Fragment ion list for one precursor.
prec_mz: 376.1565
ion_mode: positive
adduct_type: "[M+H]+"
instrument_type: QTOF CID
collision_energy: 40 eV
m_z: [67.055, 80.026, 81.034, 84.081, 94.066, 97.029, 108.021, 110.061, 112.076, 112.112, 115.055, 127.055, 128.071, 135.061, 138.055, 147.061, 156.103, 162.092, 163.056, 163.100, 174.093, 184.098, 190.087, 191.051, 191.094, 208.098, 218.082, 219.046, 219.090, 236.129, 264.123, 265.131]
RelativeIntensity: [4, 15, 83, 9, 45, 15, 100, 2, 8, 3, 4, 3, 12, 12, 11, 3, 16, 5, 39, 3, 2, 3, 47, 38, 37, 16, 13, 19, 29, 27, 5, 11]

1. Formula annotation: C20H22FNO5
2. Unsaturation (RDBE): 10
3. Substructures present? ester; amide; benzene ring; piperidine; furan; aryl fluoride
4. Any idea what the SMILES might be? CCOC(=O)C1CCCN(C(=O)c2ccc(COc3ccc(F)cc3)o2)C1
